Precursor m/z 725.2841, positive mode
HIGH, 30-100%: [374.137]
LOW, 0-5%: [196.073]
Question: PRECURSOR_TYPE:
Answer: [2M+Na]+
Question: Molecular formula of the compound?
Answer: C21H21NO4
Question: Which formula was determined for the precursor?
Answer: C42H42N2NaO8+
Question: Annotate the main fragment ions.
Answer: 374.137 C21H21NNaO4+, 196.073 C11H11NNaO+
Question: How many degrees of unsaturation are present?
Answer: 12
Question: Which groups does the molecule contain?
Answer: carboxylic acid, amide, methoxy, benzene ring
Question: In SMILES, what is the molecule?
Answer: COc1cccc(C(CC(=O)O)NC(=O)C2C3Cc4ccccc4C32)c1
Question: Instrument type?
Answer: Bruker timsTOF Pro 2
Question: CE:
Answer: 20/40/60 eV combined
Question: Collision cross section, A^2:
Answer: 278.7
